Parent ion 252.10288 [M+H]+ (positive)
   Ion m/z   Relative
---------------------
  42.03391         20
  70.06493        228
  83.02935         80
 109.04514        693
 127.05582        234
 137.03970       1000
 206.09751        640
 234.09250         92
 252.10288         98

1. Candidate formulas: C11H16F3NS (+0.2 ppm), C13H14FNO3 (-0.7 ppm), C9H13N7S (+1.2 ppm), C7H15FN5O2P (+3.4 ppm); 9 CHNOPSFCl formulas within 5 ppm
2. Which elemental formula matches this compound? C13H14FNO3
3. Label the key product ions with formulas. 234.09250 C13H13FNO2+, 206.09751 C12H13FNO+, 137.03970 C8H6FO+, 109.04514 C7H6F+, 70.06493 C4H8N+
4. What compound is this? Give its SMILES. C(=O)(NC1(C(=O)O)CCC1)c1cc(C)cc(F)c1
5. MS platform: Orbitrap ID-X
6. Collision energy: merged NCE 15/20/60
